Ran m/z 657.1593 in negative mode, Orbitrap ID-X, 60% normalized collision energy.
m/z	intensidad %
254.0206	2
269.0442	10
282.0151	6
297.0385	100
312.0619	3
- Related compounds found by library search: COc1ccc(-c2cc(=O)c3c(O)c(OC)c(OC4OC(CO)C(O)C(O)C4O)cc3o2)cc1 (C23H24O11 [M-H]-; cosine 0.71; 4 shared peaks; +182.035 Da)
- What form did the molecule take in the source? [M+Cl]-
- Formula: C29H34O15
- Which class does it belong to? Phenylpropanoids and polyketides > Isoflavonoids > Isoflavonoid O-glycosides
- Substructures: alcohol, methoxy, glycoside, benzene ring
- Enter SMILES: COc1ccc(-c2coc3c(OC)c(OC)cc(OC4OC(CO)C(O)C(O)C4OC4OCC(O)C(O)C4O)c3c2=O)cc1
